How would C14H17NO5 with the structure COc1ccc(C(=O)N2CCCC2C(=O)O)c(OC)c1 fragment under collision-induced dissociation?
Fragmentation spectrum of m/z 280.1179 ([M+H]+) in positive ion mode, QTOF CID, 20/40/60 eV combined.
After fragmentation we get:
77.0397 39 <C6H5+>; 79.0187 23 <C5H3O+>;
92.0265 32 <C6H4O+>; 107.0134 65 <C6H3O2+>;
122.0371 124 <C7H6O2+>; 135.0449 27 <C8H7O2+>;
150.0321 47; 165.0555 1000 <C9H9O3+>
